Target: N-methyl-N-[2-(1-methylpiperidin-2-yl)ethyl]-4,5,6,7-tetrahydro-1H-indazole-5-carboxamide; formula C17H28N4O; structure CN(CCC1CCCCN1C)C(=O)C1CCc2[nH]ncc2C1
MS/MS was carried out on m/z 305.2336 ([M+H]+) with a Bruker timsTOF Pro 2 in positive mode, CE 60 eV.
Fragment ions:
above 30% of base peak: m/z 94.066 [C6H8N+],121.077 [C7H9N2+]
5-30%: m/z 77.039 [C6H5+],80.050 [C5H6N+],81.045 [C4H5N2+],81.058 [C5H7N+],98.098 [C6H12N+],104.050 [C7H6N+],106.054 [C6H6N2+],126.129 [C8H16N+],149.072 [C8H9N2O+]
below 5%: m/z 84.081 [C5H10N+],95.086 [C7H11+],105.046 [C6H5N2+],119.062 [C7H7N2+]
CCS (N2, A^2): 171.5
